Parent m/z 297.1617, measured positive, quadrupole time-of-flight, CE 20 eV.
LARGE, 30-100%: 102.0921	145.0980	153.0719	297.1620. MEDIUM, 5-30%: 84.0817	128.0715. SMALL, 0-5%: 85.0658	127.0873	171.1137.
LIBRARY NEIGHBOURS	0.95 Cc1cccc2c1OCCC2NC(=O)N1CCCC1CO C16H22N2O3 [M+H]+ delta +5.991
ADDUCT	[M+H]+
CANDIDATE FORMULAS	C15H21FN2O3 (+2.7 ppm), C13H18F2N6 (-5.7 ppm), C15H21F5 (-6.5 ppm); 25 CHNOPSFCl formulas within 10 ppm
FORMULA	C15H21FN2O3
RDBE	6
SMILES	c1ccc(OC)c(C(C)NC(=O)N2CCCC2CO)c1F
